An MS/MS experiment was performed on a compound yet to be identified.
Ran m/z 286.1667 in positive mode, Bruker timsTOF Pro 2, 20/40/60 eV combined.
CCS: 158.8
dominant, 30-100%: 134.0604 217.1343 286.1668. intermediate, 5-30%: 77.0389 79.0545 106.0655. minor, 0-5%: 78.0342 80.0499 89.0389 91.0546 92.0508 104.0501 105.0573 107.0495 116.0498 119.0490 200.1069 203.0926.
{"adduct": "[M+H]+", "precursor_ion": "C15H20N5O+", "fragments": "217.1343 C13H17N2O+; 134.0604 C8H8NO+; 106.0655 C7H8N+; 79.0545 C6H7+; 77.0389 C6H5+", "formula": "C15H19N5O", "smiles": "NC(=O)c1cccc(CN2CCC(n3cncn3)CC2)c1"}
